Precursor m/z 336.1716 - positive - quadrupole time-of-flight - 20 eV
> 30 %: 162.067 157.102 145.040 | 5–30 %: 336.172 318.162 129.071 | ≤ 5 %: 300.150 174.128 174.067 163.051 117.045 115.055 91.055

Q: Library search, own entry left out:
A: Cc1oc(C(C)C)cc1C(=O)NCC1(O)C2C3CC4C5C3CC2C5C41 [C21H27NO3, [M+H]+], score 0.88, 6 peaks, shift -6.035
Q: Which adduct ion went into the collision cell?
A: [M+H]+
Q: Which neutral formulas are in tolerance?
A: C8H24F2N7O3P (-0.9 ppm), C12H23ClFN7O (+2.0 ppm), C11H23FN7O2P (+2.5 ppm), C20H21N3O2 (+2.8 ppm); 36 CHNOPSFCl formulas within 10 ppm
Q: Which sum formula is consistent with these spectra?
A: C20H21N3O2
Q: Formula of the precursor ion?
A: C20H22N3O2+
Q: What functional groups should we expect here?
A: amide, alcohol, benzene ring, pyrimidine
Q: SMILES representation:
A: O=C(NCC1(CO)CC(c2ccccc2)C1)c1cc2cccn2cn1
